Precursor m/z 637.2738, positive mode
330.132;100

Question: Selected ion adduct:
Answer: [2M+Na]+
Question: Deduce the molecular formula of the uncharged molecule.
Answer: C16H21NO5
Question: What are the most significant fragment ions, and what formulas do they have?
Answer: 330.132 C16H21NNaO5+
Question: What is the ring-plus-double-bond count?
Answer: 7
Question: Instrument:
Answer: Bruker timsTOF Pro 2
Question: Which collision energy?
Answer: 20 eV
Question: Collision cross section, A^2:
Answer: 232.6
